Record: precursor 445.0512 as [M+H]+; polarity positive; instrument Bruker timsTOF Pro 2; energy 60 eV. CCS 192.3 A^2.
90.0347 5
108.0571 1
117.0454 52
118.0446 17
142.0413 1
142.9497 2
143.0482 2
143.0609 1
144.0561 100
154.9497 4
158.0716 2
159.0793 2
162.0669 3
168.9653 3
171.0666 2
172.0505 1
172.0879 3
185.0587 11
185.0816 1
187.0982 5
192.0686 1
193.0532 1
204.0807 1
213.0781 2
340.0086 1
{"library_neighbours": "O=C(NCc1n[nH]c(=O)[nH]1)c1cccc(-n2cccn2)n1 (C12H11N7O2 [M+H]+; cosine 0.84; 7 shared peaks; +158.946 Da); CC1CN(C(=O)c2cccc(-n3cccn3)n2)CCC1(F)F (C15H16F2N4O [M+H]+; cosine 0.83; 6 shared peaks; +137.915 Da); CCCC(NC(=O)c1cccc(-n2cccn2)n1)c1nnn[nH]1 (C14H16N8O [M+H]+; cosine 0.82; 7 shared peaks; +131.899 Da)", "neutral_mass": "444.0433", "formula": "C19H17BrN4O4", "groups": "ester, amide, methoxy, benzene ring, pyridine, pyrazole, aryl bromide", "smiles": "c1ccc(C(=O)NCC(Oc2ccc(Br)cc2)C(=O)OC)nc1-n1cccn1"}
